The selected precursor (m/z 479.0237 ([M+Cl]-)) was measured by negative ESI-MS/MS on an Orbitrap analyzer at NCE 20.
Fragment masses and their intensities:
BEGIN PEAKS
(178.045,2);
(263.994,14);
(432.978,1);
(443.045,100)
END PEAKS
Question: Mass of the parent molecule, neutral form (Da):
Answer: 444.0538
Question: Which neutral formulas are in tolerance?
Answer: C17H13ClF4N6S (-0.9 ppm), C17H15F3N4O3S2 (+1.2 ppm), C13H16Cl2F6N4O2 (-2.6 ppm), C18H18ClFN2O6S (-3.4 ppm), C12H15F6N2O7P (+4.9 ppm); 201 CHNOPSFCl formulas within 5 ppm
Question: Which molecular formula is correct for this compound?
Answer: C17H15F3N4O3S2
Question: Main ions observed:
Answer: 443.045 C17H14F3N4O3S2-
Question: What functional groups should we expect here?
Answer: amide, sulfone, benzene ring, thiophene, trifluoromethyl
Question: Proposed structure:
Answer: Cc1nnc2sc(C(=O)NCc3ccc(S(=O)(=O)C(F)(F)F)cc3)c(N)c2c1C
